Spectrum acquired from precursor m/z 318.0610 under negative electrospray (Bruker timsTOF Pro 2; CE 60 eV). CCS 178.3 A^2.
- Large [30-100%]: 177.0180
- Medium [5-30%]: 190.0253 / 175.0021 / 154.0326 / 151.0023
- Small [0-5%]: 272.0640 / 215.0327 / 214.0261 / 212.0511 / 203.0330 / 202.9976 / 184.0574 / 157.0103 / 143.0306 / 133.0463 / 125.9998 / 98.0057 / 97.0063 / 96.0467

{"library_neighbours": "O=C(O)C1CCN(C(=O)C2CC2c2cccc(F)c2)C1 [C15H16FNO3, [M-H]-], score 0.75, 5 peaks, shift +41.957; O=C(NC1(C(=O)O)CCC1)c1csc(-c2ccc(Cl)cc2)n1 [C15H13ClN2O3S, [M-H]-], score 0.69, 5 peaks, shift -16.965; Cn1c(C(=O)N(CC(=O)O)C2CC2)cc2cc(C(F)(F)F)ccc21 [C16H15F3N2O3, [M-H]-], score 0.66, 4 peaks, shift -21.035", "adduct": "[M-H]-", "formula": "C16H14FNO3S", "fragments": "177.0180 C10H6FS-; 175.0021 C10H4FS-; 154.0326 C7H8NOS-", "groups": "carboxylic acid; amide; benzene ring; pyrrolidine; thiophene; aryl fluoride", "smiles": "O=C(O)C1CCCN1C(=O)c1ccc(-c2cccc(F)c2)s1"}
